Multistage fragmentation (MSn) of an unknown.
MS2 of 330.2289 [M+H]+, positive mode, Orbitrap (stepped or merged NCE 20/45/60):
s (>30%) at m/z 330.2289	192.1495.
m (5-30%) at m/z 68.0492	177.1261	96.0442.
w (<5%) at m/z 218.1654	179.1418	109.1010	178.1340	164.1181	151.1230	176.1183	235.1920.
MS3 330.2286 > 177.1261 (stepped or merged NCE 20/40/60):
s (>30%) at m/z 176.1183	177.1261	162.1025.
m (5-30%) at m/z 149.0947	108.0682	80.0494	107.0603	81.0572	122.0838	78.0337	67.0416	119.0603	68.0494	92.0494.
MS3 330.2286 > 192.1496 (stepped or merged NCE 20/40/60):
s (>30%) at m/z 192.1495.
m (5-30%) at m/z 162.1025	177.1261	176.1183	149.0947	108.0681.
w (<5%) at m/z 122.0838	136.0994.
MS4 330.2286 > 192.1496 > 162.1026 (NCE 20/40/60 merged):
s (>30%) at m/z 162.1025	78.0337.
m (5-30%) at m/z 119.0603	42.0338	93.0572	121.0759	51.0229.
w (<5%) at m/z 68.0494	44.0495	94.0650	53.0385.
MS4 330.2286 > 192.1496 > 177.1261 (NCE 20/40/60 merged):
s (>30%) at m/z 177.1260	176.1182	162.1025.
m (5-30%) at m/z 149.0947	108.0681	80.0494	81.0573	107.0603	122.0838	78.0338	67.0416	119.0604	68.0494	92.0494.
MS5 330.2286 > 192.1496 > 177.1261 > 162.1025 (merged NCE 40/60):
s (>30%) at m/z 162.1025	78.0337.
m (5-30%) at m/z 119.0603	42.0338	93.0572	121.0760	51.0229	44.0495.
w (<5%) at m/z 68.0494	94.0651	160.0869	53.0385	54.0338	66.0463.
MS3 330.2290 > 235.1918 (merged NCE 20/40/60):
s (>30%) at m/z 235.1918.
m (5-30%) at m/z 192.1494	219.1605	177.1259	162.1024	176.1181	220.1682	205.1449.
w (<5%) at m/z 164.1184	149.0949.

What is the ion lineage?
C18H28N5O+ -(C8H13N2O)-> C10H15N3+
C18H28N5O+ -(C7H10N2O)-> C11H18N3+ -(C2H6)-> C9H12N3+
C18H28N5O+ -(C7H10N2O)-> C11H18N3+ -(CH3)-> C10H15N3+ -(CH3)-> C9H12N3+
C18H28N5O+ -(C5H5NO)-> C13H23N4+
Formula: C18H27N5O. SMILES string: Cc1nc(N2CCN(Cc3coc(C)n3)CC2)cc(C(C)(C)C)n1. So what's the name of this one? 4-tert-butyl-2-methyl-6-{4-[(2-methyl-1,3-oxazol-4-yl)methyl]piperazin-1-yl}pyrimidine.
